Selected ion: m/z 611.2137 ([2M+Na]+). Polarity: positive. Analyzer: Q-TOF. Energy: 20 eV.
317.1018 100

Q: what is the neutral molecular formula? C16H14N4O2
Fragment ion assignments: 317.1018 C16H14N4NaO2+
